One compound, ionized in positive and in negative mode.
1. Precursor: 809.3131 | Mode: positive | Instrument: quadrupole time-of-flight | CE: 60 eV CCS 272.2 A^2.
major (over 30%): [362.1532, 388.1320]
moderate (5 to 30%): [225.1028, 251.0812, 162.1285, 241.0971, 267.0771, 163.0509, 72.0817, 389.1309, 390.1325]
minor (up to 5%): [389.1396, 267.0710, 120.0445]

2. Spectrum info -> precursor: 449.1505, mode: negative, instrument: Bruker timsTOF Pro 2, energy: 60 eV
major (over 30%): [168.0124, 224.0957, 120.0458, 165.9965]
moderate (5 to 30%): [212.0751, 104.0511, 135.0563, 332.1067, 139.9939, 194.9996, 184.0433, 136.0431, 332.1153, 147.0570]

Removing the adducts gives 404.1529 from 809.3131 as [2M+H]+; 404.1523 from 449.1505 as [M+HCOO]-.
Formula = C19H24N4O4S
Fragments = from the [M+HCOO]- precursor, 212.0751 C10H14NO2S-; 168.0124 C7H6NO2S-; 165.9965 C7H4NO2S-; 120.0458 C7H6NO-; 104.0511 C7H6N-
Smiles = CCN(CC)S(=O)(=O)c1ccc(CNC(=O)c2cccc(NC(N)=O)c2)cc1
